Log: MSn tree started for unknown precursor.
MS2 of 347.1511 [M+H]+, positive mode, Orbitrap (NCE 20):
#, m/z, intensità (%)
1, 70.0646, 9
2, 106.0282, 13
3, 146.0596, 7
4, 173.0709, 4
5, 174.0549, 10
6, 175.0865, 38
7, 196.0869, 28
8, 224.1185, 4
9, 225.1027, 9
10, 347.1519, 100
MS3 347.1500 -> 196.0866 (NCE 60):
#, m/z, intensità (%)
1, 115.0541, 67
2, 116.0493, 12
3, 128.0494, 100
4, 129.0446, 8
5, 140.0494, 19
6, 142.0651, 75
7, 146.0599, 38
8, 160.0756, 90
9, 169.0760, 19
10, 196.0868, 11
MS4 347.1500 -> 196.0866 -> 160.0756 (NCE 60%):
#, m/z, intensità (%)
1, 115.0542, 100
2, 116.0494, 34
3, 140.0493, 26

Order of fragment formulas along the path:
C20H19N4O2+ -(C8H9NO2)-> C12H10N3+
FORMULA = C20H18N4O2
SMILES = O=C(NC1CCN(C(=O)c2ccncc2)C1)c1ccc2ccccc2n1
